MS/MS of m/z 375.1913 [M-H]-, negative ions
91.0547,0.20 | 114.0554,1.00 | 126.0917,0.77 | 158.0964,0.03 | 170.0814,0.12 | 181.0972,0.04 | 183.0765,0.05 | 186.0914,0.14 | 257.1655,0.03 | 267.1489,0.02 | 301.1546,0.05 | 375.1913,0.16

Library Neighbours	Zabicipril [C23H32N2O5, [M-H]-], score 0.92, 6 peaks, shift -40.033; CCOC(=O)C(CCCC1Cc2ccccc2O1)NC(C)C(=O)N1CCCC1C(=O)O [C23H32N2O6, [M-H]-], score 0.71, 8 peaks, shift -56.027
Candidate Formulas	C23H33ClS (-1.5 ppm), C17H32ClF3O3 (-1.7 ppm), C20H28N2O5 (-3.3 ppm), C16H29F5N2S (+3.8 ppm); 32 CHNOPSFCl formulas within 5 ppm
Formula	C20H28N2O5
Precursor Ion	C20H27N2O5-
Groups	carboxylic acid; ester; amide; secondary amine; benzene ring; pyrrolidine
Smiles	CCOC(=O)C(CCc1ccccc1)NC(C)C(=O)N1CCCC1C(=O)O
Name	enalapril
Instrument	Orbitrap ID-X
Collision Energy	30% (normalized)
